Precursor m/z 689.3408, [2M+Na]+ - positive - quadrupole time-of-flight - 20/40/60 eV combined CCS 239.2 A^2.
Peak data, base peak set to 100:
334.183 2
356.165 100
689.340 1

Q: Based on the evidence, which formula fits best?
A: C16H25F2NO4
